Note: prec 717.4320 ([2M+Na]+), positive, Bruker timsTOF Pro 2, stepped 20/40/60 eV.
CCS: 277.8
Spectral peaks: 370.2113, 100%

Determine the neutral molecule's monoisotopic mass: 347.2209
Formula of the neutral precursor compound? C19H29N3O3
Which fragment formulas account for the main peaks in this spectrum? 370.2113 C19H29N3NaO3+
